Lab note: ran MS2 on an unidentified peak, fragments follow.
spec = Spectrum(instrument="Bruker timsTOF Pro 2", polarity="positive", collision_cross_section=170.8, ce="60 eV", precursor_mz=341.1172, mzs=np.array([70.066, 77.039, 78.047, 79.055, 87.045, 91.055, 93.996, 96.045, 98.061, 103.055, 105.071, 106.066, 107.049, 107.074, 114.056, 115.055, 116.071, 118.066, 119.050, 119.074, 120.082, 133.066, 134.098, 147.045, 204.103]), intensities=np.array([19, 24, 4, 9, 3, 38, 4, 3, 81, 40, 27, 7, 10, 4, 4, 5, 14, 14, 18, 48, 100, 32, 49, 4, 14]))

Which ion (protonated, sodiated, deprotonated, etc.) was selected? [M+H]+
Which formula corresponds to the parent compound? C15H20N2O5S
What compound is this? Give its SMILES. CNS(=O)(=O)c1ccc(CCC(=O)N2CCC(C(=O)O)C2)cc1
